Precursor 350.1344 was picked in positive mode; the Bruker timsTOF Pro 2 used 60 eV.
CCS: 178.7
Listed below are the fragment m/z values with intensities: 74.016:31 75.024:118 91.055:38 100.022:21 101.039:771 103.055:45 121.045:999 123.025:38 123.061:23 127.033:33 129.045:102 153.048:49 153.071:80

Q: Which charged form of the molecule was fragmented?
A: [M+H]+
Q: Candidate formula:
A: C17H20FN3O2S
Q: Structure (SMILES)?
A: COC(C)(C(=O)N1CCN(c2nccs2)CC1)c1ccccc1F
